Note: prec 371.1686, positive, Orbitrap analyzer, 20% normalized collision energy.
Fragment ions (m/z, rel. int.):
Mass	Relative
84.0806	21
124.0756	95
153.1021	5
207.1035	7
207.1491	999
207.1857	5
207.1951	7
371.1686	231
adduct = [M+H]+
neutral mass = 370.1617
formula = C17H21F3N4O2
precursor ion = C17H22F3N4O2+
fragments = 207.1491 C12H19N2O+; 124.0756 C7H10NO+
diagnostic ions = 84.0806 = tetrahydropyridinium (piperidine type)
smiles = CC(C)c1ocnc1CN1CCC(Oc2nccc(C(F)(F)F)n2)CC1
